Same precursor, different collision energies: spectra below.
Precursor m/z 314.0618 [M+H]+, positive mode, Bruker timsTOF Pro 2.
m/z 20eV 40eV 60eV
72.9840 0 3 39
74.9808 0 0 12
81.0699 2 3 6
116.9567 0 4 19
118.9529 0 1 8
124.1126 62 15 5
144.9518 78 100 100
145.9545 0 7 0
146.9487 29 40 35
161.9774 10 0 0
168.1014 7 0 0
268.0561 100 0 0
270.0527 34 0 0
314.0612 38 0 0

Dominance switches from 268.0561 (C13H15ClNOS+) to 144.9518 (C5H2ClOS+) across the collision energy range.
fragments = 268.0561 C13H15ClNOS+; 144.9518 C5H2ClOS+; 124.1126 C8H14N+; 116.9567 C4H2ClS+
formula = C14H16ClNO3S
smiles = O=C(O)C1CC2CCCCC2N1C(=O)c1ccc(Cl)s1
